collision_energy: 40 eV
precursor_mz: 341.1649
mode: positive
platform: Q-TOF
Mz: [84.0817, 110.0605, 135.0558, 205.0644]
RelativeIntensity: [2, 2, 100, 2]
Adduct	[M+H]+
Neutral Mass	340.1569
Candidate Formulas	C15H24N4O3S (+2.1 ppm), C12H22F6N2O2 (-2.7 ppm), C13H21FN8S (-5.2 ppm), C14H27Cl2FN4 (-6.0 ppm); 47 CHNOPSFCl formulas within 10 ppm
Formula	C15H24N4O3S
Fragments	135.0558 C7H7N2O+
Diagnostic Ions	84.0817 = tetrahydropyridinium (piperidine type)
Groups	sulfonamide, urea, pyridine, piperidine
Smiles	CCS(=O)(=O)N(C)C1CCN(C(=O)Nc2ccnc(C)c2)CC1
